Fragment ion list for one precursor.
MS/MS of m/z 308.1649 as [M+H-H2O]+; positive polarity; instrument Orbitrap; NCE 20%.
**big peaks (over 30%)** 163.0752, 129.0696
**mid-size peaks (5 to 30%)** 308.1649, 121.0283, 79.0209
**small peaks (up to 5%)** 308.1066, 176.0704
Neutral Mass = 325.1678
Fragments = 163.0752 C10H11O2+, 129.0696 C10H9+, 121.0283 C7H5O2+
Formula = C20H23NO3
Rdbe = 10
Smiles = CC(C)Oc1ccc(C(=O)NCC2(O)Cc3ccccc3C2)cc1
